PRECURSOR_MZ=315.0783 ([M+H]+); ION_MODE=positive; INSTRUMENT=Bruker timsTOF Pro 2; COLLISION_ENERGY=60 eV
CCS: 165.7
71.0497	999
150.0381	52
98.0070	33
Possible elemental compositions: C10H17Cl2FN4O2 (-0.8 ppm), C13H12F2N2O5 (-1.3 ppm), C14H13F3N2OS (+3.0 ppm), C9H14N8OS2 (-6.9 ppm), C10H20Cl2N4OS (-7.8 ppm); 72 CHNOPSFCl formulas within 10 ppm. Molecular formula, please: C14H13F3N2OS. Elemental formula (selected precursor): C14H14F3N2OS+. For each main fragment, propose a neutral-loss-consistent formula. 71.0497 C4H7O+. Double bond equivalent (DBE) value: 8. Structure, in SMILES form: Fc1cc(F)c(NCc2csc(C3CCCO3)n2)cc1F.
